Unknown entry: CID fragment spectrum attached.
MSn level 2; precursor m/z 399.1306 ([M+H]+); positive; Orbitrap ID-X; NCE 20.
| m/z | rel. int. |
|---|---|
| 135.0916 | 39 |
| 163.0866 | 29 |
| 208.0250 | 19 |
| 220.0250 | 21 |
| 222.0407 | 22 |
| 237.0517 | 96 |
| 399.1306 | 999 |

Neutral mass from [M+H]+: 399.1306 - 1.0073 = 398.1233 Da.
formula_candidates=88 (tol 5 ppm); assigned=C20H22N4OS2; error=-0.5 ppm; rdbe=12
Top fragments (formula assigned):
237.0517 C11H13N2S2+, loss of C9H10N2O
135.0916 C8H11N2+, loss of C12H12N2OS2
Which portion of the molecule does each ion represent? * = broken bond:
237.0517 *N1CCc2sc(-c3csc(C)n3)cc2C1
135.0916 *C1CCc2cnn(C)c2C1
Record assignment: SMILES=Cc1nc(-c2cc3c(s2)CCN(C(=O)C2CCc4cnn(C)c4C2)C3)cs1; formula=C20H22N4OS2
